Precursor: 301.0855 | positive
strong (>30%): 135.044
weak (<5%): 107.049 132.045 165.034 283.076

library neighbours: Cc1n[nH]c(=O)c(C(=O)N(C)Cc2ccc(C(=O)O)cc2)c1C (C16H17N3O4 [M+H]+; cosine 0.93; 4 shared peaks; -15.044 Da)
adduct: [M+H]+
formula: C12H16N2O5S
fragments: 135.044 C8H7O2+; 107.049 C7H7O+
smiles: O=C(O)c1ccc(CNS(=O)(=O)N2CCOCC2)cc1
instrument: Bruker timsTOF Pro 2
collision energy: 20 eV
ccs: 158.8
